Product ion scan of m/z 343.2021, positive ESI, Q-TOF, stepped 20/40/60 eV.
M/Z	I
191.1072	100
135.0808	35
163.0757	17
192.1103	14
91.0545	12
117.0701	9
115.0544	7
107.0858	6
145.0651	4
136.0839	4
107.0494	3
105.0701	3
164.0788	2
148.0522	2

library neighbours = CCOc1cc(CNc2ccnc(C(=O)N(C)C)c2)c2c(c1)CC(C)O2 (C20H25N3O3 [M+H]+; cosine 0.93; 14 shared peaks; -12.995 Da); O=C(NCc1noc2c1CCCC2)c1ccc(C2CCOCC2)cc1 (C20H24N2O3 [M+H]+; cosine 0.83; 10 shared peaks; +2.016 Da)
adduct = [M+H]+
candidate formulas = C11H28FN6O3P (+1.1 ppm), C20H26N2O3 (+1.4 ppm), C18H25F3N2O (+8.5 ppm); 39 CHNOPSFCl formulas within 10 ppm
formula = C20H26N2O3
precursor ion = C20H27N2O3+
diagnostic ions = 91.0545 = benzyl/tropylium
smiles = CCOc1cc(CNCc2noc3c2CCCC3)c2c(c1)CC(C)O2
